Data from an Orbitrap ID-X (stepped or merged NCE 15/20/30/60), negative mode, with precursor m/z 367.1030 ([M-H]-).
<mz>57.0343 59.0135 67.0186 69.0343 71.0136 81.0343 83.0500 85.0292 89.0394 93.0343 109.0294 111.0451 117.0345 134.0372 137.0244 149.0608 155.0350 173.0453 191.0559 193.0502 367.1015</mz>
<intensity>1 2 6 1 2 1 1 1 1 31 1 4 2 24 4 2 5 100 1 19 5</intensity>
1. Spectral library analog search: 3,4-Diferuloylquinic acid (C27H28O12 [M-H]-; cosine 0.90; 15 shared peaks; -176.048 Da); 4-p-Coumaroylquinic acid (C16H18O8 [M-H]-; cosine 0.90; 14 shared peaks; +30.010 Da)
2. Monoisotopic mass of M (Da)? 368.1107
3. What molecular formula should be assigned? C17H20O9
4. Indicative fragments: 59.0135 = acetate or sugar cross-ring ion
5. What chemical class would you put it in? Alcohols and polyols
6. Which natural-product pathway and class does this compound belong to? Shikimates and Phenylpropanoids / Phenylpropanoids (C6-C3) / Cinnamic acids and derivatives
7. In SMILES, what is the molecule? COc1cc(C=CC(=O)OC2C(O)CC(O)(C(=O)O)CC2O)ccc1O
8. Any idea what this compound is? 4-Feruloylquinic acid
